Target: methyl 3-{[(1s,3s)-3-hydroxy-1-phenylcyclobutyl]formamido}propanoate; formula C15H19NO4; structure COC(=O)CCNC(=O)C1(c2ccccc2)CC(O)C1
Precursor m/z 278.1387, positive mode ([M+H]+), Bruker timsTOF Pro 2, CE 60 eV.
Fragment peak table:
(77.0391,7)
(79.0552,6)
(91.0548,100)
(103.0551,5)
(119.0860,2)
(127.0546,5)
(128.0628,19)
